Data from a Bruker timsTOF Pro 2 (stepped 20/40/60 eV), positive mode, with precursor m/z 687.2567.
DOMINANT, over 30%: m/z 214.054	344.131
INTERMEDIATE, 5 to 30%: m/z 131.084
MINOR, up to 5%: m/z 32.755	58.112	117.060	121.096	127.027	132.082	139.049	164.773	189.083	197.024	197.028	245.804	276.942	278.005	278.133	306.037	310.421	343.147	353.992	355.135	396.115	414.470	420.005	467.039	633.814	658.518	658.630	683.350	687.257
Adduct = [2M+H]+
Formula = C19H21NO3S
Fragments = 344.131 C19H22NO3S+; 214.054 C9H12NO3S+; 131.084 C10H11+
Groups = amide; sulfone; benzene ring
Smiles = Cc1ccc(S(C)(=O)=O)cc1C(=O)NC1(C)Cc2ccccc2C1
